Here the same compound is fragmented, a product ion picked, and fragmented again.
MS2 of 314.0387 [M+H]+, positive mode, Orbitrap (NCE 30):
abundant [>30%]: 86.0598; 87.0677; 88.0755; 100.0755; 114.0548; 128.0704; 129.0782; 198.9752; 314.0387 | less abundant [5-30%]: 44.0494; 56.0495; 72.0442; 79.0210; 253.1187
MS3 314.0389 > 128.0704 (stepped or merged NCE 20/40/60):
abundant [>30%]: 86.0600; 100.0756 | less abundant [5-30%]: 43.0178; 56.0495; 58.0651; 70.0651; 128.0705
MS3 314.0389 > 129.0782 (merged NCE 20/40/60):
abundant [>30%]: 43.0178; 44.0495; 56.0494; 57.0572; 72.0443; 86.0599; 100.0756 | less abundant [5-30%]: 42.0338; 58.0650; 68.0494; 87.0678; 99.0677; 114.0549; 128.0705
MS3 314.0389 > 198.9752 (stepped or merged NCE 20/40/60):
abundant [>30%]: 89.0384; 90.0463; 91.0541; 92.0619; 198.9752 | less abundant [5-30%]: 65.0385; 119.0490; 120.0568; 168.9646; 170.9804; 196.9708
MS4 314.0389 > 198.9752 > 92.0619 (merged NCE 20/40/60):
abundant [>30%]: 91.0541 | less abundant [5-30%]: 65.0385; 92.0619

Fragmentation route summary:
C13H17BrNO3+ -(C7H7BrO)-> C6H10NO2+
C13H17BrNO3+ -(C7H6BrO)-> C6H11NO2+
C13H17BrNO3+ -(C5H9NO2)-> C8H8BrO+ -(CBrO)-> C7H8+
formula: C13H16BrNO3
smiles: Cc1ccc(OCC(=O)N2CCOCC2)c(Br)c1
name: 4-[(2-bromo-4-methylphenoxy)acetyl]morpholine
